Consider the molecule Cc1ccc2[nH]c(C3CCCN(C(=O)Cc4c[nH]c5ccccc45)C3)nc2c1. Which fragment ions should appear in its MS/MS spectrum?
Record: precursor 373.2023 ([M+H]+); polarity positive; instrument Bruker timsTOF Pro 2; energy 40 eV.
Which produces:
# 质荷比 相对强度 归属
216.1501 100 C13H18N3+
130.0658 98 C9H8N+
158.0607 72 C10H8NO+
159.0922 40 C10H11N2+
199.1237 38 C13H15N2+
187.1234 27 C12H15N2+
147.0923 20 C9H11N2+
373.2031 13 C23H25N4O+
133.0764 6 C8H9N2+
355.1930 5 C23H23N4+
185.1074 5 C12H13N2+
84.0807 3 C5H10N+
